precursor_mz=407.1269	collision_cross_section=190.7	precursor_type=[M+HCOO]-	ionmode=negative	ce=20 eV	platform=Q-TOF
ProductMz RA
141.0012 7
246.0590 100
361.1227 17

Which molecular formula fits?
C18H22N2O4S
Label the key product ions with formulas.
361.1227 C18H21N2O4S-; 246.0590 C13H12NO2S-; 141.0012 C6H5O2S-
Losses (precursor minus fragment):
CH2O2 (formic acid from the adduct) to 361.1227
Elucidated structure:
Cc1ccc(N(CCC(=O)NCCO)S(=O)(=O)c2ccccc2)cc1
Q: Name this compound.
N-(2-hydroxyethyl)-3-[N-(4-methylphenyl)benzenesulfonamido]propanamide
